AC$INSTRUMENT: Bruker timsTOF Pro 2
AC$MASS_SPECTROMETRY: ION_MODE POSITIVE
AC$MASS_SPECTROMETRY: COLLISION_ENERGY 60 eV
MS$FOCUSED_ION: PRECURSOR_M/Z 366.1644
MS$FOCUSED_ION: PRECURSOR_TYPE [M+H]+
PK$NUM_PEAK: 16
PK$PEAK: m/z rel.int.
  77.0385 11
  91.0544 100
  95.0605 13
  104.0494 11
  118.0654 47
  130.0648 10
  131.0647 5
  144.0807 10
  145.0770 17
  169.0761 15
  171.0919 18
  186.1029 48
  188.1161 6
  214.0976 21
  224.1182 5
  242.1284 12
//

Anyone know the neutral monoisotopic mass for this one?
365.1562
Calculated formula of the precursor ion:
C21H24N3OS+
Predicted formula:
C21H23N3OS
Unsaturation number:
12
Can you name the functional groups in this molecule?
amide, thioether, benzene ring, pyrazole
Best-matching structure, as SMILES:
Cc1nn(-c2ccccc2)c(C)c1NC(=O)CCSCc1ccccc1
What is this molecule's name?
3-(benzylsulfanyl)-N-(3,5-dimethyl-1-phenyl-1H-pyrazol-4-yl)propanamide
